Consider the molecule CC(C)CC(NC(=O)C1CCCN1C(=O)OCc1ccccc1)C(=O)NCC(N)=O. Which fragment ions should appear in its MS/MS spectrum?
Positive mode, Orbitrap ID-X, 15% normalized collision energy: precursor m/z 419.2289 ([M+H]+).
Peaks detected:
{70.0650, 0.06}[C4H8N+]  {91.0541, 0.35}[C7H7+]  {160.1119, 0.55}[C11H14N+]  {165.1021, 0.09}[C9H13N2O+]  {176.1435, 0.07}  {183.1494, 0.09}[C10H19N2O+]  {204.1022, 0.05}[C12H14NO2+]  {211.1439, 0.15}[C11H19N2O2+]  {227.1388, 0.10}[C11H19N2O3+]  {232.0966, 0.33}[C13H14NO3+]  {273.1963, 0.04}[C17H25N2O+]  {317.1856, 0.93}[C18H25N2O3+]  {345.1318, 0.04}[C17H19N3O5+]  {345.1804, 1.00}[C19H25N2O4+]  {375.2379, 0.09}[C20H31N4O3+]  {402.2027, 0.22}[C21H28N3O5+]
